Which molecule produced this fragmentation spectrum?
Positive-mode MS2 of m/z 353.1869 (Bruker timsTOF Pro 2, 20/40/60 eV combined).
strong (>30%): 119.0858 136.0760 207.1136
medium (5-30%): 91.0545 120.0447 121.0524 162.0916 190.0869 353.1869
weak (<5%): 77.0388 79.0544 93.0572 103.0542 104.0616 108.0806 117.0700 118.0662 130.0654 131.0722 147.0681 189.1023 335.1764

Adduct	[M+H]+
Fragments	207.1136 C11H15N2O2+, 136.0760 C8H10NO+, 121.0524 C7H7NO+, 120.0447 C7H6NO+, 119.0858 C9H11+
Formula	C21H24N2O3
Smiles	O=C1C(NC(=O)Cc2cc(C)ccc2C)CCN1c1ccccc1OC
